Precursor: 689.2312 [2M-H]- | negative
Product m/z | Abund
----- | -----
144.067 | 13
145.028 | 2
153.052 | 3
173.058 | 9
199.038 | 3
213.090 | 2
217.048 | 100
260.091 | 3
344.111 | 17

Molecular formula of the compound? C16H18F3NO4. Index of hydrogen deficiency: 7. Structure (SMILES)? O=C(O)CC1CN(C(=O)CCc2ccc(C(F)(F)F)cc2)CCO1. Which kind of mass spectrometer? Bruker timsTOF Pro 2. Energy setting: 60 eV. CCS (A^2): 246.5.
